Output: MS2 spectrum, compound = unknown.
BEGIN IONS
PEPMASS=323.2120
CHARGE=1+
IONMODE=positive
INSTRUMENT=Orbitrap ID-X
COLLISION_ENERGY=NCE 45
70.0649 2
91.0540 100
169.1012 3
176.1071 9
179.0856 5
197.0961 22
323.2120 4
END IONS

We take [M+H]+, so the intact neutral weighs 323.2120 - 1.0073 = 322.2047 Da.
For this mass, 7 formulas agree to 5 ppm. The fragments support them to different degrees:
C21H26N2O +0.7 ppm, 100%
C18H27FN2O2 -2.9 ppm, 79%
C19H31O2P -4.5 ppm, 71%
Consensus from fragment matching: C21H26N2O (+0.7 ppm error, RDBE 10).
The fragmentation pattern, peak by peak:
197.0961 C14H13O+, loss of C7H14N2
179.0856 C14H11+, loss of C7H16N2O
169.1012 C13H13+, loss of C8H14N2O
91.0540 C7H7+, loss of C14H20N2O; benzyl/tropylium
Candidate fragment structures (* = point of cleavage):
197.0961 *Cc1ccccc1OCc1ccccc1
91.0540 *Cc1ccccc1
Compound: c1ccc(COc2ccccc2CNC2CN3CCC2CC3)cc1; Formula: C21H26N2O
